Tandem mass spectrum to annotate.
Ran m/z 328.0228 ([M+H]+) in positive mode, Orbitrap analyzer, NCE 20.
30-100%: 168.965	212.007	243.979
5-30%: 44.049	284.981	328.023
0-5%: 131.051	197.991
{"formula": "C11H14BrN5S", "smiles": "Cn1nnnc1SCCNCc1ccc(Br)cc1", "name": "N-(4-bromobenzyl)-2-[(1-methyl-1H-tetrazol-5-yl)sulfanyl]ethanamine"}
